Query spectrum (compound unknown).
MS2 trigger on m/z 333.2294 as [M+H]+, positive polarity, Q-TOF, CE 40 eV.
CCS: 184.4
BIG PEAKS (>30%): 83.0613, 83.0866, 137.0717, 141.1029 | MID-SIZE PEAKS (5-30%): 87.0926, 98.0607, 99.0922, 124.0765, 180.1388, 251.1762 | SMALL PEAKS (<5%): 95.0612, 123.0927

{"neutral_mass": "332.2212", "precursor_ion": "C18H29N4O2+", "formula": "C18H28N4O2", "rdbe": "7", "smiles": "Cc1cnn(CCC(=O)N2CCN(C(=O)C3CCCCC3)CC2)c1"}
